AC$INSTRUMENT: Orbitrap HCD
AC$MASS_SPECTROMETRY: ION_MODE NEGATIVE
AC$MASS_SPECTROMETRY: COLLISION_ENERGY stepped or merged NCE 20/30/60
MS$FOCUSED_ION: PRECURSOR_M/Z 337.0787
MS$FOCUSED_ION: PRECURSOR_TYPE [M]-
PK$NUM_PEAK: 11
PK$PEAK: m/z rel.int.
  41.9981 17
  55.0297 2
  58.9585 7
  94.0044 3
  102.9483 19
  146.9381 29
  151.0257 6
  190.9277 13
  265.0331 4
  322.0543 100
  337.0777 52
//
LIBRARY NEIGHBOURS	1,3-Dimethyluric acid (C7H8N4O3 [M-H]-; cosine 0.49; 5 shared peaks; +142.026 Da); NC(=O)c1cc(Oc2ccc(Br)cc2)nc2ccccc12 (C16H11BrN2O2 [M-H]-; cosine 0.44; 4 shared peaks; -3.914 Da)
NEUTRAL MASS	337.0787
FORMULA	C14H10F3N5O2
PRECURSOR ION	C14H10F3N5O2-
NEUTRAL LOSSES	CH3 (a methyl radical) to 322.0543
SMILES	Cn1nc(-c2ccc(C(F)(F)F)cc2)nc2c(=O)n(C)c(=O)nc1-2
NAME	Walrycin B
